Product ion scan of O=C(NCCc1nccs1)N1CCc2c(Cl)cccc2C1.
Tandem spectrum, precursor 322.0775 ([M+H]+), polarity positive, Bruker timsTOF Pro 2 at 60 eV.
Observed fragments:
ProductMz Height
99.0141 9
103.0546 3
112.0221 100
115.0548 20
116.0624 20
117.0616 6
130.0659 4
132.0579 2
132.0811 4
133.0883 3
139.0318 4
140.0499 6
141.0577 9
151.0312 4
155.0279 10
159.0685 8
168.0582 3
176.0268 10
Ion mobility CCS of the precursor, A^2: 175.1
